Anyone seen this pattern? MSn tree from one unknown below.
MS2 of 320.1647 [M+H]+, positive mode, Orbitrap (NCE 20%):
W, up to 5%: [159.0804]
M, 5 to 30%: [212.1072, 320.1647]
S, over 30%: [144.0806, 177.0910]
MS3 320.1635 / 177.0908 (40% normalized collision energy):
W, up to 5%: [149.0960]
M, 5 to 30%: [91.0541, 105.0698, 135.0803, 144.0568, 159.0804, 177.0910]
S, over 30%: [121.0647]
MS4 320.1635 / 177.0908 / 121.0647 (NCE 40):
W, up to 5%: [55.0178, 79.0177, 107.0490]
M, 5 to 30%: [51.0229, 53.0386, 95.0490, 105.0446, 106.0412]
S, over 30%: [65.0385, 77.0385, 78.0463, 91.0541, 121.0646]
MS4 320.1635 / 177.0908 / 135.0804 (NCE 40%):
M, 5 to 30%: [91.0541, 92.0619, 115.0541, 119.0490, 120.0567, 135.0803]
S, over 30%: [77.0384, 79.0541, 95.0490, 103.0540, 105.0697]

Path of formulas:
C21H22NO2+, minus C10H9N gives C11H13O2+, minus C3H4O gives C8H9O+
C21H22NO2+, minus C10H9N gives C11H13O2+, minus C2H2O gives C9H11O+
Q: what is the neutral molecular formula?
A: C21H21NO2
Q: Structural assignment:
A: COc1ccc(CCCC(=O)Nc2ccc3ccccc3c2)cc1
